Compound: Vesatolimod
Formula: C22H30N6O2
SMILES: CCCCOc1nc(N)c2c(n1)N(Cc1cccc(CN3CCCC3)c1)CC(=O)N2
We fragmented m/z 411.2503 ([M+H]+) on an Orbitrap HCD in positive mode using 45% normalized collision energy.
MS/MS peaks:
Intense (>30%): m/z 105.070
Moderate (5-30%): m/z 284.115 / 175.136
Faint (<5%): m/z 340.177 / 234.099 / 180.052 / 174.128 / 70.065
